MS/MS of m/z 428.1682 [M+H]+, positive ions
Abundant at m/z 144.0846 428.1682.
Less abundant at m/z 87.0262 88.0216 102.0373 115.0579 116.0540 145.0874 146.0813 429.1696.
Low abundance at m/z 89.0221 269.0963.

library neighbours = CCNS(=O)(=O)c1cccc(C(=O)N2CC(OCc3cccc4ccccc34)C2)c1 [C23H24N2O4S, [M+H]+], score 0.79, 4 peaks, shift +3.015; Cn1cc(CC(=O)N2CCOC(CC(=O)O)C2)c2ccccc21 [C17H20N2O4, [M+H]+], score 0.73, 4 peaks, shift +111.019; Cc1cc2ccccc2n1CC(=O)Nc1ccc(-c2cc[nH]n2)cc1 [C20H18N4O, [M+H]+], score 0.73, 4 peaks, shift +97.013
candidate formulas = C19H27ClFN5OS (+0.1 ppm), C24H26FNO3S (-1.9 ppm), C19H29N3O4S2 (+2.3 ppm); 155 CHNOPSFCl formulas within 10 ppm
formula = C19H29N3O4S2
precursor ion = C19H30N3O4S2+
fragments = 144.0846 C7H14NS+, 115.0579 C6H11S+, 87.0262 C4H7S+
name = 2-(5-methyl-1,4-thiazepan-4-yl)-N-[4-methyl-3-(morpholine-4-sulfonyl)phenyl]acetamide
smiles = Cc1ccc(NC(=O)CN2CCSCCC2C)cc1S(=O)(=O)N1CCOCC1
instrument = Bruker timsTOF Pro 2
collision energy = 20/40/60 eV combined
ccs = 204.1
